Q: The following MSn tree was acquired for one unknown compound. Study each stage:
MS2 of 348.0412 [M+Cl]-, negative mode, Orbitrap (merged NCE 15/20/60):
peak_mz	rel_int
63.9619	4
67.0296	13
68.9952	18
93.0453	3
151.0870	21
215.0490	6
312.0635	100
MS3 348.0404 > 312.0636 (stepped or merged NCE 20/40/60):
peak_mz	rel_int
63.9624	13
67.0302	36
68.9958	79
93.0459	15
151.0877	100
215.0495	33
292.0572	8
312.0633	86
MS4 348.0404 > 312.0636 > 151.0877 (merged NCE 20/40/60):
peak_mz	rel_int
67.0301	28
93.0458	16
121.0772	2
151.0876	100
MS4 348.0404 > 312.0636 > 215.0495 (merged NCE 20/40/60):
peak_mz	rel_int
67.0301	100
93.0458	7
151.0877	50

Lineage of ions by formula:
C10H14ClF3N3O3S- -(ClH)-> C10H13F3N3O3S- -(C2H2F3NO2S)-> C8H11N2O-
C10H14ClF3N3O3S- -(ClH)-> C10H13F3N3O3S- -(C2H2F3N)-> C8H11N2O3S-
Formula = C10H14F3N3O3S
Smiles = O=S(=O)(NCC(F)(F)F)c1cnn(C2CCOCC2)c1
